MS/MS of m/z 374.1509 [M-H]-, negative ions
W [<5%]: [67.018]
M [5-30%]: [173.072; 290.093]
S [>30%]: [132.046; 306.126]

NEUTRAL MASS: 375.1583
FORMULA: C22H21N3O3
FRAGMENTS: 306.126 C18H16N3O2-, 290.093 C17H12N3O2-, 173.072 C10H9N2O-, 132.046 C8H6NO-, 67.018 C4H3O-
GROUPS: amide; aniline nitrogen; benzene ring; furan
SMILES: Cc1ccc(C(=O)Nc2cccc3c2CCN3C)cc1NC(=O)c1ccco1
INSTRUMENT: Bruker timsTOF Pro 2
COLLISION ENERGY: 40 eV
CCS: 197.5
